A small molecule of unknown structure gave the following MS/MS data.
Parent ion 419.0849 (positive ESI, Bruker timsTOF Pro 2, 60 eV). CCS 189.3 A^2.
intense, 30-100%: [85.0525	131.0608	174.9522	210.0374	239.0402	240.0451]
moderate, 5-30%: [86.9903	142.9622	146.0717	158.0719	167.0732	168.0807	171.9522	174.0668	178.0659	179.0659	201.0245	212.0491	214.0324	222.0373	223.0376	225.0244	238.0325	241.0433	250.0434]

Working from [M+H]+: M = 419.0849 - 1.0073 = 418.0776 Da.
We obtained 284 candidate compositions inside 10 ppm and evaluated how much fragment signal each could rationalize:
C17H16FN6O2PS -0.2 ppm, 100%
C18H16ClFN6OS -0.6 ppm, 95%
C18H18N4O4S2 +1.6 ppm, 100%
Result: C18H18N4O4S2 (+1.6 ppm, RDBE 12). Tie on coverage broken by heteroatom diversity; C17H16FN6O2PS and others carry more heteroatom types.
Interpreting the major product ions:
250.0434 C14H8N3S+, loss of C4H11NO4S
174.9522 C5H3O3S2+, loss of C13H16N4O
171.9522 C5H2NO2S2+, loss of C13H17N3O2
158.0719 C9H8N3+, loss of C9H11NO4S2
Rough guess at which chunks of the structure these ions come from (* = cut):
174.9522 *C(=O)c1sccc1S(*)(=O)=O
158.0719 *Nc1cccc(-c2ccn[nH]2)c1
Match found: C18H18N4O4S2 / O=C(Nc1cccc(-c2ccn[nH]2)c1)c1sccc1S(=O)(=O)N1CCOCC1
